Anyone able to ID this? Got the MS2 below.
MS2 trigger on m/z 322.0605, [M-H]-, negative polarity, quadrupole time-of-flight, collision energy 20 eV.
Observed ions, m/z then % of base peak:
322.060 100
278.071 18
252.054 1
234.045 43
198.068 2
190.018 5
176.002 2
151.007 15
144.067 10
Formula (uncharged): C14H14ClN3O4. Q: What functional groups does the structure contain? carboxylic acid, amide, pyridine, morpholine, pyrazole, aryl chloride. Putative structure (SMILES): CC1CN(C(=O)c2cnn3cccc(Cl)c23)CC(C(=O)O)O1.
